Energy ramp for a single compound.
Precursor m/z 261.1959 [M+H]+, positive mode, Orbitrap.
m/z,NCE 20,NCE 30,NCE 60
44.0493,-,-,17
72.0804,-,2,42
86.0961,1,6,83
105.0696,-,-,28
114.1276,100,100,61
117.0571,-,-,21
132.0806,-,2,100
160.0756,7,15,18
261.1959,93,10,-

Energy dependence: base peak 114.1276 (C7H16N+) at low CE -> 132.0806 (C9H10N+) at high CE.
- Annotated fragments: 160.0756 C10H10NO+, 132.0806 C9H10N+, 117.0571 C8H7N+, 114.1276 C7H16N+, 105.0696 C8H9+, 86.0961 C5H12N+, 72.0804 C4H10N+
- Formula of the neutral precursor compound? C16H24N2O
- What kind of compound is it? Organoheterocyclic compounds > Indoles and derivatives > Indolines
- What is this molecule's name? ropinirole
- Structure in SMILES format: CCCN(CCC)CCc1cccc2c1CC(=O)N2
